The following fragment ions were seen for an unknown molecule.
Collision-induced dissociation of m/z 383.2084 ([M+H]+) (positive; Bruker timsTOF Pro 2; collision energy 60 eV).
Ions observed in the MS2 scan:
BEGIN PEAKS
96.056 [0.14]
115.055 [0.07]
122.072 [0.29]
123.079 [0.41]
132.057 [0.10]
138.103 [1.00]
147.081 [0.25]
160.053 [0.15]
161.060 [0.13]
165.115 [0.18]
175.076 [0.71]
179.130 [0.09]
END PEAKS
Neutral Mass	382.2005
Precursor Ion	C21H27N4O3+
Fragments	175.076 C11H11O2+, 165.115 C8H13N4+, 161.060 C10H9O2+, 160.053 C8H6N3O+, 147.081 C10H11O+, 138.103 C7H12N3+, 122.072 C6H8N3+, 96.056 C4H6N3+
Formula	C21H26N4O3
Rdbe	11
Groups	amide; methoxy; benzene ring; furan
Smiles	COc1ccc2c(CC(=O)N3CCn4c(C(C)C)nnc4C3C)coc2c1C
